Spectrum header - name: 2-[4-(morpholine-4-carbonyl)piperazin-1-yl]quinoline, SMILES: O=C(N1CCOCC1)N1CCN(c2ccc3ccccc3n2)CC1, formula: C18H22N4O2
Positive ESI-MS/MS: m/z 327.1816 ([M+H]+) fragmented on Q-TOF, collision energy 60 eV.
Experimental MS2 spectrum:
mz,intensity,formula
70.0297,38,C3H4NO+
101.0393,7,
114.0555,14,C5H8NO2+
128.0502,100,C9H6N+
143.0736,6,
144.0809,31,
156.0818,9,C11H10N+
157.0848,7,
169.0768,46,C11H9N2+
170.0756,11,
171.0924,31,C11H11N2+
181.0764,5,C12H9N2+
182.0835,7,C12H10N2+
183.0921,16,C12H11N2+
197.1079,9,C13H13N2+
198.1050,5,C12H12N3+
